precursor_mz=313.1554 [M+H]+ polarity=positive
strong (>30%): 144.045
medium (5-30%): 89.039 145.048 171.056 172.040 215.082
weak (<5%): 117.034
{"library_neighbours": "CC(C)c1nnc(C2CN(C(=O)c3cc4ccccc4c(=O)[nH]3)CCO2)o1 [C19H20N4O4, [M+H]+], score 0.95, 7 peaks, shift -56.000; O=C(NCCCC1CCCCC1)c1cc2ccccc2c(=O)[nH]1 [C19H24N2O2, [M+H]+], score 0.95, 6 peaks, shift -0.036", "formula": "C18H20N2O3", "rdbe": "10", "smiles": "O=C(c1cc2ccccc2c(=O)[nH]1)N1CCOC2CCCCC21", "name": "3-(octahydro-2H-1,4-benzoxazine-4-carbonyl)-1,2-dihydroisoquinolin-1-one", "instrument": "Bruker timsTOF Pro 2", "collision_energy": "40 eV", "ccs": "172.3"}
